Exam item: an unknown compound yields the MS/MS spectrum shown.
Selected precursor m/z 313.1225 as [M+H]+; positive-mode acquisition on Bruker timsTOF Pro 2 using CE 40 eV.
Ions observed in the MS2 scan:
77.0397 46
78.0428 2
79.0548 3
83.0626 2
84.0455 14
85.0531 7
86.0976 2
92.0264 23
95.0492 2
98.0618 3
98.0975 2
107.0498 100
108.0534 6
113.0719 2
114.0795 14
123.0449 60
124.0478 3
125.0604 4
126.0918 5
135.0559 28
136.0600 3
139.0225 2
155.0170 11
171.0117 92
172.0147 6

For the [M+H]+ case the neutral comes to 313.1225 - 1.0073 = 312.1152 Da.
Filtering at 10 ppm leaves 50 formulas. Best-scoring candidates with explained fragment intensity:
C14H18ClFN4O -0.3 ppm, 93%
C12H14F2N6O2 +1.9 ppm, 96%
C14H20N2O4S +2.7 ppm, 97%
C14H20N2O4S (+2.7 ppm, RDBE 6) gives the best fit to the product ions.
Interpreting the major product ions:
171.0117 C7H7O3S+, loss of C7H14N2O
155.0170 C7H7O2S+, loss of C7H14N2O2
114.0795 C5H10N2O+, loss of C9H11O3S
107.0498 C7H7O+, loss of C7H14N2O3S
92.0264 C6H4O+, loss of C8H17N2O3S
84.0455 C4H6NO+, loss of C10H15NO3S
77.0397 C6H5+, loss of C8H16N2O4S; phenyl
What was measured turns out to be COc1ccc(S(=O)(=O)N2CC(NC3CCOC3)C2)cc1, i.e. C14H20N2O4S.
